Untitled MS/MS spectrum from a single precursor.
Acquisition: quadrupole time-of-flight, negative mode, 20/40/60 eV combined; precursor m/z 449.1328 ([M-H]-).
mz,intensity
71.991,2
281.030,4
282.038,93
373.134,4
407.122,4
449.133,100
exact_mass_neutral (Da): 450.1395. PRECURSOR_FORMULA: C20H25N4O4S2-. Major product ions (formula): 407.122 C18H23N4O3S2-. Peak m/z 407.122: C18H23N4O3S2-. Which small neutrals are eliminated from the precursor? C2H2O (ketene) to 407.122. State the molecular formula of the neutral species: C20H26N4O4S2. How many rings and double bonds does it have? 10. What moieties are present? amide; sulfonamide; benzene ring; thiazole. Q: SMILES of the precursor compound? CC(=O)NC1(C(=O)Nc2nc(-c3ccc(S(=O)(=O)N(C)C)cc3)cs2)CCCCC1. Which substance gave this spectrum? N-{4-[4-(dimethylsulfamoyl)phenyl]-1,3-thiazol-2-yl}-1-acetamidocyclohexane-1-carboxamide.
